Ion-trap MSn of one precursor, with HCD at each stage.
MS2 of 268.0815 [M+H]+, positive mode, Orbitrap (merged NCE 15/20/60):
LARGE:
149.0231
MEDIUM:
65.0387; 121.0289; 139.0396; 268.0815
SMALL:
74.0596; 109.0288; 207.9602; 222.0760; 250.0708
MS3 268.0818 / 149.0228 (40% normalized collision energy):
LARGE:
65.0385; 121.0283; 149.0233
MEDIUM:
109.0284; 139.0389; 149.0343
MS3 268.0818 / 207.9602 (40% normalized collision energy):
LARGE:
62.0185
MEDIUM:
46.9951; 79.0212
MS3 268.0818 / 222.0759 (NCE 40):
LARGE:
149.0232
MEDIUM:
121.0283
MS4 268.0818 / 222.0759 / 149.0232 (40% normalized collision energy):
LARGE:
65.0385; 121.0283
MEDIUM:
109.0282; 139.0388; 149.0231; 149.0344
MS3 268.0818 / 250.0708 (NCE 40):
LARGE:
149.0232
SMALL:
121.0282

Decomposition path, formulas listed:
C12H14NO6+, minus C4H9NO3 gives C8H5O3+
C12H14NO6+, minus CH2O2 gives C11H12NO4+, minus C3H7NO gives C8H5O3+
C12H14NO6+, minus H2O gives C12H12NO5+
Write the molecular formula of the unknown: C12H13NO6. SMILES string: CC(O)(CNC(=O)c1ccc2c(c1)OCO2)C(=O)O.
